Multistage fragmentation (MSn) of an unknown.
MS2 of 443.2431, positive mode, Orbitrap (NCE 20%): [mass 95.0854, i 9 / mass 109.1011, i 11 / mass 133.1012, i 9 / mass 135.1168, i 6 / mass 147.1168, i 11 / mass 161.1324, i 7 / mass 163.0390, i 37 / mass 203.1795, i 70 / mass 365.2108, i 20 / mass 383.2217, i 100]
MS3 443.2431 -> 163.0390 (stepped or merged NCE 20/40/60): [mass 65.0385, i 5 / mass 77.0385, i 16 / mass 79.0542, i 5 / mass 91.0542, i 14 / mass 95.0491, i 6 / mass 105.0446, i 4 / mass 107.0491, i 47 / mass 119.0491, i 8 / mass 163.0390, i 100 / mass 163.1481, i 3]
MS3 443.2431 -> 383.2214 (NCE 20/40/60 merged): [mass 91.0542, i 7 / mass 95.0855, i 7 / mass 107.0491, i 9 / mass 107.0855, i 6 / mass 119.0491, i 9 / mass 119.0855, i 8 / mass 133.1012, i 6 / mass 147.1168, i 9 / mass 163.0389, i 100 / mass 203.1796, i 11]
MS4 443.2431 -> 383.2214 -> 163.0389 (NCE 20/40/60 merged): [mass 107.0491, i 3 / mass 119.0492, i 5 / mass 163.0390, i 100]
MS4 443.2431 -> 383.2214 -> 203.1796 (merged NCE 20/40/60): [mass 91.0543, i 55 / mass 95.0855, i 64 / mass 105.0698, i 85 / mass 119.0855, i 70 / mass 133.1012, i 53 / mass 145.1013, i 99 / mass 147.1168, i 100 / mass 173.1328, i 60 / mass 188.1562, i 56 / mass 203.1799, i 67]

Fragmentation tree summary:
C26H35O6+ -(C17H28O3)-> C9H7O3+
C26H35O6+ -(C2H4O2)-> C24H31O4+ -(C15H24O)-> C9H7O3+
C26H35O6+ -(C2H4O2)-> C24H31O4+ -(C9H8O4)-> C15H23+
Adduct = [M+H]+
Formula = C26H34O6
Class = Phenylpropanoids and polyketides > Coumarins and derivatives
Smiles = CC(=O)OC1CCC2(C)C(COc3ccc4ccc(=O)oc4c3)C(C)(O)CCC2C1(C)C
Name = 3-O-Acetylepisamarcandin
